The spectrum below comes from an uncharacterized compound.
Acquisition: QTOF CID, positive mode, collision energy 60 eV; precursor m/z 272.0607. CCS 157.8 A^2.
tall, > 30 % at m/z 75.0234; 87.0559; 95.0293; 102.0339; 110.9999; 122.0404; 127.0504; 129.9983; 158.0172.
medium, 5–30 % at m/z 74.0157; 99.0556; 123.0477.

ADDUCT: [M+H]+
FORMULA: C11H11ClFN3O2
GROUPS: amide; aniline nitrogen; urea; benzene ring; aryl fluoride; aryl chloride
SMILES: O=C(CNc1cccc(Cl)c1F)N1CCNC1=O
NAME: 1-{2-[(3-chloro-2-fluorophenyl)amino]acetyl}imidazolidin-2-one
